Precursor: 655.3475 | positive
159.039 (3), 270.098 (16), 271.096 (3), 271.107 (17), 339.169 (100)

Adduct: [2M+Na]+
Formula: C18H24N2O3
Smiles: COc1cccc(CNC(=O)C(C)(C)C#N)c1OC1CCCC1
Instrument: Bruker timsTOF Pro 2
Collision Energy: 60 eV
Ccs: 243.7
